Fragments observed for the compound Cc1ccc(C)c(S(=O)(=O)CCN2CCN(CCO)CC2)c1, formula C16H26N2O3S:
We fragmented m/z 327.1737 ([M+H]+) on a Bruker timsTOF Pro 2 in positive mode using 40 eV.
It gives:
strong (>30%): 99.0926 100.0767 143.1186 327.1748
medium (5-30%): 84.0821 98.0846 112.1005 157.1343
